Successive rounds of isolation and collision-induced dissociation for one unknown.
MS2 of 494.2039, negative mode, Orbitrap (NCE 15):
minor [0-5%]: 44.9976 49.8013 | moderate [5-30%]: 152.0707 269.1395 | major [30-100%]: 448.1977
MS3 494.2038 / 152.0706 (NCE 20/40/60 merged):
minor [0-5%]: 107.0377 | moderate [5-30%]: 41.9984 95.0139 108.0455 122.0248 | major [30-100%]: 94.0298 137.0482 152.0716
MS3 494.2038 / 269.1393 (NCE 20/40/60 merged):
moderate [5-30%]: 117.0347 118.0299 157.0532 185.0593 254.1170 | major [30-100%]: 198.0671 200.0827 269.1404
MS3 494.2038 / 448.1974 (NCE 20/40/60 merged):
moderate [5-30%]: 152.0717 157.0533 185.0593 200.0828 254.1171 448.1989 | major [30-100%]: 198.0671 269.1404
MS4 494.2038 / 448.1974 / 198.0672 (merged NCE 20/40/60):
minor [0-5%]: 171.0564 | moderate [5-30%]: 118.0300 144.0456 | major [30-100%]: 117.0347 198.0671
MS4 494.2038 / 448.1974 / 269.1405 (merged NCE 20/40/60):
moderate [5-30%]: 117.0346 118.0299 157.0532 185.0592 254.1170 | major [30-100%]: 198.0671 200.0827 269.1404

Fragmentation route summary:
C25H28N5O6-, minus CH2O2 gives C24H26N5O4-, minus C13H18N2O3 gives C11H8N3O-
C25H28N5O6-, minus CH2O2 gives C24H26N5O4-, minus C9H9NO3 gives C15H17N4O-
adduct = [M+HCOO]-
formula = C24H27N5O4
smiles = COc1ccc(-c2ccc(N3CCN(C(=O)Nc4cc(OC)cc(OC)c4)CC3)nn2)cc1
